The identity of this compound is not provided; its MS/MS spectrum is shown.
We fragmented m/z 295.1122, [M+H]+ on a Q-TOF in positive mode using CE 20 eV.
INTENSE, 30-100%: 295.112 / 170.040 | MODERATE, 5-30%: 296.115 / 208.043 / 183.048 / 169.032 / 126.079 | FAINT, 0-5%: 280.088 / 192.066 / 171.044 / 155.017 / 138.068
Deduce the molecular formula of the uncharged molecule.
C14H18N2O3S
What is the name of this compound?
2-{[(3,4-dimethoxyphenyl)sulfanyl]methyl}-5-(propan-2-yl)-1,3,4-oxadiazole
Tentative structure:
COc1ccc(SCc2nnc(C(C)C)o2)cc1OC
